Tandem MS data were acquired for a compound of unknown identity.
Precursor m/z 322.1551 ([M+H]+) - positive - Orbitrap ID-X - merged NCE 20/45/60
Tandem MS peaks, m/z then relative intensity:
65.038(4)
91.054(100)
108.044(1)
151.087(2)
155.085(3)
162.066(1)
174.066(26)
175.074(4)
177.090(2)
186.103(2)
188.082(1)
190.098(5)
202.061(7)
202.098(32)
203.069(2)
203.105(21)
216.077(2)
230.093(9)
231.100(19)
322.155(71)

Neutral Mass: 321.1477
Precursor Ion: C19H20N3O2+
Fragments: 202.098 C11H12N3O+; 174.066 C9H8N3O+; 91.054 C7H7+
Diagnostic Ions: 91.054 = benzyl/tropylium
Formula: C19H19N3O2
Rdbe: 12
Groups: aniline nitrogen, benzene ring
Smiles: O=c1c(Nc2ccc(OCc3ccccc3)cc2)nccn1CC
